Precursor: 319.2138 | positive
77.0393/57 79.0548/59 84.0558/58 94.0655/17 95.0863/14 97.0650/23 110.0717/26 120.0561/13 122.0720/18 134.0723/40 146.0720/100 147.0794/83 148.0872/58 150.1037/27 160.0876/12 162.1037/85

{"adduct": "[M+H]+", "neutral_mass": "318.2056", "candidate_formulas": "C10H26N10S (+0.8 ppm), C17H26N4O2 (+3.0 ppm), C17H34OS2 (+4.4 ppm), C14H30N4O2S (-7.6 ppm), C12H24F2N8 (-8.4 ppm); 14 CHNOPSFCl formulas within 10 ppm", "formula": "C17H26N4O2", "smiles": "Cn1cnnc1C1CC(O)C(CNC(=O)C(C2CC2)C2CC2)C1", "name": "2,2-dicyclopropyl-N-{[(1R,2R,4S)-2-hydroxy-4-(4-methyl-4H-1,2,4-triazol-3-yl)cyclopentyl]methyl}acetamide", "instrument": "Bruker timsTOF Pro 2", "collision_energy": "60 eV", "ccs": "178.2"}
